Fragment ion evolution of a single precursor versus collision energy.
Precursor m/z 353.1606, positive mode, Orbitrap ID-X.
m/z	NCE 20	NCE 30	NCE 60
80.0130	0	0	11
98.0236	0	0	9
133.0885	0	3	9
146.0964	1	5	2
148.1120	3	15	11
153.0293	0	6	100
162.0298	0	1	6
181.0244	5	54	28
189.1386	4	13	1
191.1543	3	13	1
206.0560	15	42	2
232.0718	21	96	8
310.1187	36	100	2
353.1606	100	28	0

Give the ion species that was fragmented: [M+H]+. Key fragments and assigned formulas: 310.1187 C17H16N3O3+, 232.0718 C11H10N3O3+, 206.0560 C9H8N3O3+, 191.1543 C12H19N2+, 189.1386 C12H17N2+, 148.1120 C10H14N+. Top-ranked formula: C19H20N4O3. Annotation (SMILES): Cc1cccc(N2CCN(C(=O)c3ccc4oc(=O)[nH]c4n3)CC2)c1C.
